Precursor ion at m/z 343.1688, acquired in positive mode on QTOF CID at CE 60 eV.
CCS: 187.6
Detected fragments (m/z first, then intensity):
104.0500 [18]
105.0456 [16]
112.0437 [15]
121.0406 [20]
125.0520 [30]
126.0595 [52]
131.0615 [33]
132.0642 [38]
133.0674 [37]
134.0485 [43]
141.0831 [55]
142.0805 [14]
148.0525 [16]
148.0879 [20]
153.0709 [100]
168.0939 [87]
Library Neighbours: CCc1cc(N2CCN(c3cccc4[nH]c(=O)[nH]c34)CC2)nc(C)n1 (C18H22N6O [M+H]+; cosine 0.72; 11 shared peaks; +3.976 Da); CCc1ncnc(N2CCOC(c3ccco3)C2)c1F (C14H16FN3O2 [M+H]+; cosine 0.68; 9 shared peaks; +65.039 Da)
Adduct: [M+H]+
Candidate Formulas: C24H22O2 (-1.3 ppm), C11H27ClN6O2S (+3.1 ppm), C17H19FN6O (+3.2 ppm), C14H29ClFN2O2P (-7.0 ppm); 53 CHNOPSFCl formulas within 10 ppm
Formula: C17H19FN6O
Fragments: 168.0939 C8H11FN3+; 126.0595 C6H7FN2+; 125.0520 C6H6FN2+
Groups: aniline nitrogen, benzene ring, piperazine, imidazole, pyrimidine, aryl fluoride
Smiles: CCc1ncnc(N2CCN(c3cccc4[nH]c(=O)[nH]c34)CC2)c1F
